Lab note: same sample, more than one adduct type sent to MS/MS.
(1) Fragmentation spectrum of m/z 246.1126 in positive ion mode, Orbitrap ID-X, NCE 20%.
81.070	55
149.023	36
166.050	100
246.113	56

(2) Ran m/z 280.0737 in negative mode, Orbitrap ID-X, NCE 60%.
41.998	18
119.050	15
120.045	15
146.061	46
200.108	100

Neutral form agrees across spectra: 245.1053 from 246.1126 as [M+H]+; 245.1043 from 280.0737 as [M+Cl]-.
- Composition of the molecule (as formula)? C14H15NO3
- Main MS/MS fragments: from the [M+Cl]- precursor, 200.108 C13H14NO-, 146.061 C9H8NO-, 120.045 C7H6NO-, 41.998 CNO-
- Putative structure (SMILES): O=C(O)c1cccc(C(=O)NC2CC=CCC2)c1
